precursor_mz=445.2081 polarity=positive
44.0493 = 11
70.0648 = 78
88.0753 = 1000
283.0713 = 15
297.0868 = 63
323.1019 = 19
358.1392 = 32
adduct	[M+H]+
neutral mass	444.2009
formula	C22H28N4O6
rdbe	11
class	Anthraquinones
name	mitoxantrone
smiles	O=C1c2c(O)ccc(O)c2C(=O)c2c(NCCNCCO)ccc(NCCNCCO)c21
instrument	Orbitrap ID-X
collision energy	NCE 30%
